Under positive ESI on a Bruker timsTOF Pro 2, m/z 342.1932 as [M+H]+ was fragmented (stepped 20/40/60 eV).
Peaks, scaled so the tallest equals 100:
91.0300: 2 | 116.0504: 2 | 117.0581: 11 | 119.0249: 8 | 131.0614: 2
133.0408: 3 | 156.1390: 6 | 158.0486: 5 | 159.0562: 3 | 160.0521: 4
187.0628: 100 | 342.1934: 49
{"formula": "C18H23N5O2", "smiles": "O=C(Nc1ccc(-n2cccn2)nc1)N1CCCC2(CCOCC2)C1"}
